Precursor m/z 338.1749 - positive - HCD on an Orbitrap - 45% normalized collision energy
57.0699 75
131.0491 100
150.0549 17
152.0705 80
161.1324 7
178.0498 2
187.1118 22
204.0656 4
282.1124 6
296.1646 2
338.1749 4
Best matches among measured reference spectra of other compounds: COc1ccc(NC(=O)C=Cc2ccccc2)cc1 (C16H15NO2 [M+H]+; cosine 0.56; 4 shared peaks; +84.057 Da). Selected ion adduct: [M+H]+. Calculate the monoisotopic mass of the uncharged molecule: 337.1678. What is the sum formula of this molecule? C21H23NO3. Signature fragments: 57.0699 = butyl cation. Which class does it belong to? Phenylpropanoids and polyketides > Cinnamic acids and derivatives > Cinnamic acid amides. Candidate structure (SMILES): CC(C)(C)c1ccc(C=CC(=O)Nc2ccc3c(c2)OCCO3)cc1. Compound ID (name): 3-(4-tert-butylphenyl)-N-(2,3-dihydro-1,4-benzodioxin-6-yl)prop-2-enamide.
